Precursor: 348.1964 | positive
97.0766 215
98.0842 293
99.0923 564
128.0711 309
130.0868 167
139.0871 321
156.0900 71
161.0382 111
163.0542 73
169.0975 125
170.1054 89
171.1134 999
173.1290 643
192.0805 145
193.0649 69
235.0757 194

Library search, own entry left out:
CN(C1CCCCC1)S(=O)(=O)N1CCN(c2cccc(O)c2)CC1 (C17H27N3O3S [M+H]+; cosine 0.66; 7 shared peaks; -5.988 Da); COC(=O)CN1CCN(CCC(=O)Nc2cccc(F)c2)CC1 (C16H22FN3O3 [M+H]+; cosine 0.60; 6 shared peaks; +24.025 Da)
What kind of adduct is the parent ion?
[M+H]+
Possible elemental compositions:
C17H31Cl2N3 (-1.1 ppm), C15H29N3O4S (+3.6 ppm), C20H29NO2S (-8.0 ppm), C13H29N7S2 (-10.0 ppm); 33 CHNOPSFCl formulas within 10 ppm
Give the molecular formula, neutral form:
C15H29N3O4S
Major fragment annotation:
173.1290 C8H17N2O2+, 171.1134 C8H15N2O2+, 139.0871 C7H11N2O+, 128.0711 C6H10NO2+, 99.0923 C5H11N2+
Number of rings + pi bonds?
3
Annotation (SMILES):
COC(=O)CCN1CCN(S(=O)(=O)N(C)C2CCCCC2)CC1
Which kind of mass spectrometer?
Bruker timsTOF Pro 2
Which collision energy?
40 eV
CCS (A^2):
184.7
